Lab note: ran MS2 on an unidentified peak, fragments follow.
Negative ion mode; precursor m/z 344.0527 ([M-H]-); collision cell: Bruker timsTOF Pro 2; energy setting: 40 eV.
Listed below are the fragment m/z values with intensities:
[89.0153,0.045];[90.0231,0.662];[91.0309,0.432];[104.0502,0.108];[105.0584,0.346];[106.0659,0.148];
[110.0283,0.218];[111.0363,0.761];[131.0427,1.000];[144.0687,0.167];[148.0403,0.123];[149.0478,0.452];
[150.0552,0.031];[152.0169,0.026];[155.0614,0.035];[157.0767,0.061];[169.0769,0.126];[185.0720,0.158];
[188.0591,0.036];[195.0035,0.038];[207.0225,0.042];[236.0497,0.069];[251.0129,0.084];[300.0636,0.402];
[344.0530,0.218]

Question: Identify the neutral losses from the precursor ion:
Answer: CO2 (carbon dioxide) to 300.0636
Question: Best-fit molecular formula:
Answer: C13H13F2N3O4S
Question: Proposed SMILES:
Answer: Cc1cc(NS(=O)(=O)c2cnn(CC(F)F)c2)ccc1C(=O)O
